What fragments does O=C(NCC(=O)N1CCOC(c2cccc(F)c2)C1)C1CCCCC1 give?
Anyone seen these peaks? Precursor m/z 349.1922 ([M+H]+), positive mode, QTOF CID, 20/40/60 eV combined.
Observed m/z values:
strong (>30%): 83.0858 [C6H11+] 182.0984 [C10H13FNO+]
medium (5-30%): 111.0808 [C7H11O+] 112.1124 [C7H14N+] 140.1077 [C8H14NO+] 164.0876 [C10H11FN+] 168.1026 239.1199 [C12H16FN2O2+]
weak (<5%): 109.0452 [C7H6F+] 118.0654 [C8H8N+] 123.0603 [C8H8F+] 136.0568 [C8H7FN+] 137.0637 [C8H8FN+] 138.0716 [C8H9FN+] 147.0605 [C10H8F+] 349.1929 [C19H26FN2O3+]
Ion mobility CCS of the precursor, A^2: 187.4
